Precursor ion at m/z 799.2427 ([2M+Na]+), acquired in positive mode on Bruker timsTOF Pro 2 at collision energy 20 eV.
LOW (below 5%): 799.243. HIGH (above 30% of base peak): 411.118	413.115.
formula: C17H20ClF3N4O
